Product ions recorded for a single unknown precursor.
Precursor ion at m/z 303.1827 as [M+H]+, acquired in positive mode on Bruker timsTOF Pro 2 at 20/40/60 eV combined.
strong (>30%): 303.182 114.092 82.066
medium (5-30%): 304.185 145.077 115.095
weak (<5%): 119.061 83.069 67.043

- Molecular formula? C16H22N4O2
- Please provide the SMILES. COC1CC(C(=O)NCc2cn3cccc(C)c3n2)N(C)C1
- Any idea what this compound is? (2S,4S)-4-methoxy-1-methyl-N-({8-methylimidazo[1,2-a]pyridin-2-yl}methyl)pyrrolidine-2-carboxamide
